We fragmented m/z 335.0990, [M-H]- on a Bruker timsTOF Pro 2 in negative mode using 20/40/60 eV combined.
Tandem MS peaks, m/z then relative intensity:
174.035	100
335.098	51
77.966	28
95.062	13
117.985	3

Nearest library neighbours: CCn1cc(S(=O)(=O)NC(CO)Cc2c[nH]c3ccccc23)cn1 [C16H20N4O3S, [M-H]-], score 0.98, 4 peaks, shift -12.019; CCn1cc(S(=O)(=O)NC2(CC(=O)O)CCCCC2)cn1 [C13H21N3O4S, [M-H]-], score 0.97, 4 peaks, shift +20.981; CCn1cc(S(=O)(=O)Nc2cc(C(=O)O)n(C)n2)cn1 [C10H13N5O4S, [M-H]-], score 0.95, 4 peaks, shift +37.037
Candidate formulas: C15H17FN4O2S (+1.9 ppm), C18H22ClO2P (+5.0 ppm), C10H12N10O4 (+5.9 ppm); 84 CHNOPSFCl formulas within 10 ppm
Molecular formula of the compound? C15H17FN4O2S
Product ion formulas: 77.966 NO2S-
Unsaturation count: 9
Report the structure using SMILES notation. CCn1cc(S(=O)(=O)NCCc2c[nH]c3ccc(F)cc23)cn1
